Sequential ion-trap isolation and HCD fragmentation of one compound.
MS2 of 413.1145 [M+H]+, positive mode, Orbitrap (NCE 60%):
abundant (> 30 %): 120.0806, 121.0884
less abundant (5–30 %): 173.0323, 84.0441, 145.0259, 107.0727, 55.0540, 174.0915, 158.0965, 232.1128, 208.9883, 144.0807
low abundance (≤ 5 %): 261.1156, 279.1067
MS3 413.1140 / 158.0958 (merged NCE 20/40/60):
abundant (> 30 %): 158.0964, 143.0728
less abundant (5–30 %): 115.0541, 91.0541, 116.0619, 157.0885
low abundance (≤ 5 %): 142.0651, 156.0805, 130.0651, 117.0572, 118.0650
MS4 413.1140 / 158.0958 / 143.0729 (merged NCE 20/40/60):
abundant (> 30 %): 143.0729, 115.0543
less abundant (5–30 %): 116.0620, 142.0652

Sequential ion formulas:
C19H20F3N2O3S+, minus C8H8F3NO3S gives C11H12N+, minus CH3 gives C10H9N+
- Molecular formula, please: C19H19F3N2O3S
- Any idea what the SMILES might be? Cc1ccc(N2CC(CNS(=O)(=O)c3cccc(C(F)(F)F)c3)CC2=O)cc1
